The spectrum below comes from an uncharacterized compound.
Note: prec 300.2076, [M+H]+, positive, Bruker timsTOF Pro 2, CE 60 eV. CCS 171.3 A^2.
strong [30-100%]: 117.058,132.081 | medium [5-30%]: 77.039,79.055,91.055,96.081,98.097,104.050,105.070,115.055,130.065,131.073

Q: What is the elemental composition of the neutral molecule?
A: C18H25N3O
Q: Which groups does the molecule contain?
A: amide, tertiary amine, pyridine, pyrrolidine
Q: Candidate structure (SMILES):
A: CN1C2CCC1CN(C(=O)c1ccc3c(n1)CCCC3)CC2
